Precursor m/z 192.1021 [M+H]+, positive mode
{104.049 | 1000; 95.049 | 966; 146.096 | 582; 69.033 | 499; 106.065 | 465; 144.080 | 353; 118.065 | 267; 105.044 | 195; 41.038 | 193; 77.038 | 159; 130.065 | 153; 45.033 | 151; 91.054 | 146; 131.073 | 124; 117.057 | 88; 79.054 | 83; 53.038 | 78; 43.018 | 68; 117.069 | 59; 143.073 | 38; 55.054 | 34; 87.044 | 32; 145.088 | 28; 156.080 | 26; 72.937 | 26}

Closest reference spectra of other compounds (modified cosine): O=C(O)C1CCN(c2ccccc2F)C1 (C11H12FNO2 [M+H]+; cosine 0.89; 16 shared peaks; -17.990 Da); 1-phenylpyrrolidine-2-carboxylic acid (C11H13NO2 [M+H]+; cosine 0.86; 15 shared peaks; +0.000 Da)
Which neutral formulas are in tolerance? C11H13NO2 (+1.0 ppm), C8H14FNO3 (-5.0 ppm)
Molecular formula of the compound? C11H13NO2
Putative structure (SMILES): O=C(O)C1CCN(c2ccccc2)C1
Compound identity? 1-Phenylpyrrolidine-3-carboxylic acid
MS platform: Orbitrap ID-X
Collision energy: NCE 60%
